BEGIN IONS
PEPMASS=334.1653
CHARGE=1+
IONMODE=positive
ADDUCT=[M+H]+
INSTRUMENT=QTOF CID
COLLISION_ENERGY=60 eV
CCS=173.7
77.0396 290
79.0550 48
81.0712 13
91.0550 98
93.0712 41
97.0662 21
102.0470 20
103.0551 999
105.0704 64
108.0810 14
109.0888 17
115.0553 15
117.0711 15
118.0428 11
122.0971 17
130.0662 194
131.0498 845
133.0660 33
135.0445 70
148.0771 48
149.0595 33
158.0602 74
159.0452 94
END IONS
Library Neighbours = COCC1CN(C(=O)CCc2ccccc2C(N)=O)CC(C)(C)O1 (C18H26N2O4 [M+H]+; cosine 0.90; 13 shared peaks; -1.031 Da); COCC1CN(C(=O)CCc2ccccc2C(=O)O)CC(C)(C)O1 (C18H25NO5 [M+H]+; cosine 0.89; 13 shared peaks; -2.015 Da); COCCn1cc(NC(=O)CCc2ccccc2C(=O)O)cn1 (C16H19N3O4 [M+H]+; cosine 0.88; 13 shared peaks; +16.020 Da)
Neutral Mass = 333.1576
Formula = C18H23NO5
Fragments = 131.0498 C9H7O+, 103.0551 C8H7+, 77.0396 C6H5+
Rdbe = 8
Smiles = O=C(CCc1ccccc1C(=O)O)NC1CC(O)C12CCOCC2
